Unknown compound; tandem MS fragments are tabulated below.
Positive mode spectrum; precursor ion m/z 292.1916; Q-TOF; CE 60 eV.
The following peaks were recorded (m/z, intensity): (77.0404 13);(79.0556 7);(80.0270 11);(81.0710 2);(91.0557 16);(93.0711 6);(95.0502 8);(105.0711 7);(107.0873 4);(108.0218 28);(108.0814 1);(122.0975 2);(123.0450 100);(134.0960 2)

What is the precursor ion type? [M+H]+. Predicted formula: C17H25NO3. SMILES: CCc1occc1C(=O)N1CCC2(CCC(O)CC2)CC1.
